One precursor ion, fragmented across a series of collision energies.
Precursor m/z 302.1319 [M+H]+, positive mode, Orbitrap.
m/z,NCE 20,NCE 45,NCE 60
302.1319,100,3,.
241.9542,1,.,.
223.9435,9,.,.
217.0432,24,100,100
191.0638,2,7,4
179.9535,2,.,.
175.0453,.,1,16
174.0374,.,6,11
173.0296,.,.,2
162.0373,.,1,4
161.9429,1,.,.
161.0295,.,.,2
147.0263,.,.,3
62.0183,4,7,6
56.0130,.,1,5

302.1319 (C16H20N3OS+) is most intense at low collision energy but is overtaken by 217.0432 (C11H9N2OS+) at high collision energy.
Can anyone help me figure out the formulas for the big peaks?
217.0432 C11H9N2OS+, 175.0453 C10H9NS+, 174.0374 C10H8NS+
Proposed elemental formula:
C16H19N3OS
Canonical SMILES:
O=C(NCc1cncc(-c2cccs2)c1)NC1CCCC1
